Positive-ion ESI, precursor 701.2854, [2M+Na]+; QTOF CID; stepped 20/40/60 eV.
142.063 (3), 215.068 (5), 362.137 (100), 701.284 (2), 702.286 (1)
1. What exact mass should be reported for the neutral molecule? 339.1471
2. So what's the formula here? C20H21NO4
3. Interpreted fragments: 362.137 C20H21NNaO4+; 142.063 C8H9NNa+
4. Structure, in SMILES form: O=C(O)CN(Cc1ccccc1)C(=O)c1cccc(C2CCOC2)c1
